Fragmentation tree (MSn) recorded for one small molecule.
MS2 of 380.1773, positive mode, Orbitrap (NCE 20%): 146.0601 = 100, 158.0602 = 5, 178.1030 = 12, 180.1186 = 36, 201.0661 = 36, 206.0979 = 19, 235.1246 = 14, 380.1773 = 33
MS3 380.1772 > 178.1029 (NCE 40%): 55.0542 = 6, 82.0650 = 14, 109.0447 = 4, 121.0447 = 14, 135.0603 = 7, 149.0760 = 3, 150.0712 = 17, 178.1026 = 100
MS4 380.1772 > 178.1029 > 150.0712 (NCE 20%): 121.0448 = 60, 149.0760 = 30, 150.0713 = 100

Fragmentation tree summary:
C22H23FN3O2+ -(C11H10N2O2)-> C11H13FN+ -(C2H4)-> C9H9FN+
Q: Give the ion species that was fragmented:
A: [M+H]+
Q: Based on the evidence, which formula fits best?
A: C22H22FN3O2
Q: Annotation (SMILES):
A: O=C(NCc1c[nH]c(=O)c2ccccc12)N1CCCCC1c1ccc(F)cc1
